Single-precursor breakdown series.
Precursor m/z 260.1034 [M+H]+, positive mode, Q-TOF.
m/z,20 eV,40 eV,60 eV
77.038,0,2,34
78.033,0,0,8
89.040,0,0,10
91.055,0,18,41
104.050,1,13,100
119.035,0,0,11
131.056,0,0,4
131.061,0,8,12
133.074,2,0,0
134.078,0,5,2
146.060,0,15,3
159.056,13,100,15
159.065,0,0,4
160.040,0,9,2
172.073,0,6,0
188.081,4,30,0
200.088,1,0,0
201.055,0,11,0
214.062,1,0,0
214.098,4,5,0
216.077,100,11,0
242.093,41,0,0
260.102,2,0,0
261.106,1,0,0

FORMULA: C13H13N3O3
SMILES: Cc1ccc(-c2noc(C3NC(=O)OC3C)n2)cc1
